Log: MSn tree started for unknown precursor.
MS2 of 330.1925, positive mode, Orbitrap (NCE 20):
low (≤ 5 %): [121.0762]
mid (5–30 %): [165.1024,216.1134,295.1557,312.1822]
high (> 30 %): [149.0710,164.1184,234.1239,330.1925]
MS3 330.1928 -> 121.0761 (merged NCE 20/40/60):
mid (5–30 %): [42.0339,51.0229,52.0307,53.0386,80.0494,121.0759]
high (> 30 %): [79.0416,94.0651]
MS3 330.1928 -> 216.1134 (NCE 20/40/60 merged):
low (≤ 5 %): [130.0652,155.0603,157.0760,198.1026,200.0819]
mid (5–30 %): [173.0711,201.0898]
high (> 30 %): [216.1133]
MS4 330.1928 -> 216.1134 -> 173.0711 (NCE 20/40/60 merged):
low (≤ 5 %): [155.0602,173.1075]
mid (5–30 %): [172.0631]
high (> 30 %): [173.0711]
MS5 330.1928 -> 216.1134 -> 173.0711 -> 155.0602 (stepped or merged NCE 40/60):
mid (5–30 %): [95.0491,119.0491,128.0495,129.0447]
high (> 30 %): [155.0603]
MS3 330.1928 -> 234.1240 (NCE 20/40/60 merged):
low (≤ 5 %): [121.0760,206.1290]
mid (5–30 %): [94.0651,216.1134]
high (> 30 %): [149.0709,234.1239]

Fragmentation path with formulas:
C17H24N5O2+ -(C10H15N3O2)-> C7H9N2+
C17H24N5O2+ -(C5H10N2O)-> C12H14N3O+ -(C2H5N)-> C10H9N2O+ -(H2O)-> C10H7N2+
C17H24N5O2+ -(C5H8N2)-> C12H16N3O2+
Q: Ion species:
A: [M+H]+
Q: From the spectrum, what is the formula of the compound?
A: C17H23N5O2
Q: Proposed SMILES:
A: Cc1c(C2OCCC2NC(=O)c2ccnc(N(C)C)c2)cnn1C
